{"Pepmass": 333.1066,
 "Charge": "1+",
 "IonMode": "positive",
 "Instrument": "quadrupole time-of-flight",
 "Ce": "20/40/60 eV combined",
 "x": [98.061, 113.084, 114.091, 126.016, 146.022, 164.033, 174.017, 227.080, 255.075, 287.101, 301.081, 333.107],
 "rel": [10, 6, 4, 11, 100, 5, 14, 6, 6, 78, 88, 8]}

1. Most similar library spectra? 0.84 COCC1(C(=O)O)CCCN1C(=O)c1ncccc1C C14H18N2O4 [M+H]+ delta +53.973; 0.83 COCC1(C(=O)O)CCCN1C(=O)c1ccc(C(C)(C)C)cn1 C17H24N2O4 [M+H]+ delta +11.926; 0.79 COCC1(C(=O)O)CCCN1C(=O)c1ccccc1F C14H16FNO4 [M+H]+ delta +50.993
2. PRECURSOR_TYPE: [M+H]+
3. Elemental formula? C14H15F3N2O4
4. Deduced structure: COCC1(C(=O)O)CCCN1C(=O)c1ccc(C(F)(F)F)cn1
